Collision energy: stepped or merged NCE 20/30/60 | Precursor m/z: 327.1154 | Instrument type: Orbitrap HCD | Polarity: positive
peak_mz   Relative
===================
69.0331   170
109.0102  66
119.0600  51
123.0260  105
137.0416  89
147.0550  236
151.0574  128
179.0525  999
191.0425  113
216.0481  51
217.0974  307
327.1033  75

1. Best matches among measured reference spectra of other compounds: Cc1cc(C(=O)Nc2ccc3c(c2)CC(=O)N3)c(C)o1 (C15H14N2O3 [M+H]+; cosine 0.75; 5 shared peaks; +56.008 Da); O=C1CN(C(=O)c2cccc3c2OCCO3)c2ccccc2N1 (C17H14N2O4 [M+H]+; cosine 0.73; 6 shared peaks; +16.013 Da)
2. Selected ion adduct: [M+H]+
3. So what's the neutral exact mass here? 326.1089
4. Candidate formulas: C7H18ClF3N6O3 (+0.1 ppm), C18H18N2O2S (-2.4 ppm), C19H19O3P (+2.9 ppm); 35 CHNOPSFCl formulas within 5 ppm
5. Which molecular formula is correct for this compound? C18H18N2O2S
6. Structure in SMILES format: O=C1CN(C(=O)CCCSc2ccccc2)c2ccccc2N1
